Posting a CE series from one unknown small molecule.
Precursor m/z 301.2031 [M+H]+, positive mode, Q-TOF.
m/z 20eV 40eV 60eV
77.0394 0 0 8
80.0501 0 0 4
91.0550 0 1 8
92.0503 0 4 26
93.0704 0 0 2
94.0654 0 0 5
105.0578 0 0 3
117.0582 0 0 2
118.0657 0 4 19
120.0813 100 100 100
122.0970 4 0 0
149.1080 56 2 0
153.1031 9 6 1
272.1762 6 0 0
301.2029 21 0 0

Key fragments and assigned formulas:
149.1080 C9H13N2+; 120.0813 C8H10N+; 118.0657 C8H8N+; 92.0503 C6H6N+
Proposed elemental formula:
C17H24N4O
Structure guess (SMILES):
c1(C2OCCCC2CNC(C)c2cnccc2C)cn[nH]c1
